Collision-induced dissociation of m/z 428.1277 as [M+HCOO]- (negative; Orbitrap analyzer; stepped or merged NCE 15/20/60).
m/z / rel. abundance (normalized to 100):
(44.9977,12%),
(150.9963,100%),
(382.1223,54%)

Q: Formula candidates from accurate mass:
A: C16H25F3NO2PS (-0.2 ppm), C17H25ClF3NOS (-0.7 ppm), C20H21N3O3S (-2.3 ppm), C20H19ClFN5 (-4.7 ppm), C14H27Cl2N5OS (-4.8 ppm); 59 CHNOPSFCl formulas within 5 ppm
Q: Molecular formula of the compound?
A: C20H21N3O3S
Q: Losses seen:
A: CH2O2 (formic acid from the adduct) to 382.1223
Q: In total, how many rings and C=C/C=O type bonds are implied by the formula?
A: 12
Q: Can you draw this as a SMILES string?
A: O=C(NCCn1cnc2ccsc2c1=O)C1(c2ccccc2)CCOCC1
